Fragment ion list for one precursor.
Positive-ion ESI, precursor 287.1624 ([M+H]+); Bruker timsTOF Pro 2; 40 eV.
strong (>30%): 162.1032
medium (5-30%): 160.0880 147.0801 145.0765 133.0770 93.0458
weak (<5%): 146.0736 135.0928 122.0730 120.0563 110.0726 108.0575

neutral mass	286.1542
precursor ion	C14H19N6O+
fragments	162.1032 C9H12N3+, 160.0880 C9H10N3+, 93.0458 C5H5N2+
formula	C14H18N6O
rdbe	9
groups	amide; aniline nitrogen; pyrrolidine; pyrazole; pyrimidine
name	N-{1-[1-(5-methylpyrimidin-2-yl)pyrrolidin-3-yl]-1H-pyrazol-3-yl}acetamide
smiles	n1cc(C)cnc1N1CCC(n2ccc(NC(C)=O)n2)C1
